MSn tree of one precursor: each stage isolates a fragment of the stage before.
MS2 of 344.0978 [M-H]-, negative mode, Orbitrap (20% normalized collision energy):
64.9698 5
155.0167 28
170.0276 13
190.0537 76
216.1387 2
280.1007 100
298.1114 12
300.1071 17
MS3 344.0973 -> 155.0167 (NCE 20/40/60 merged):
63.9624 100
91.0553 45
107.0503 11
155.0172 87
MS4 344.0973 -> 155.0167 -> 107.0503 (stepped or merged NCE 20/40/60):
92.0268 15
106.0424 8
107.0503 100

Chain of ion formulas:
C15H19FNO5S- -(C8H12FNO3)-> C7H7O2S- -(OS)-> C7H7O-
1. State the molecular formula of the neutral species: C15H20FNO5S
2. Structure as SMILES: C(NS(=O)(=O)c1cc(C)cc(C(=O)O)c1F)C1CCOCC1C
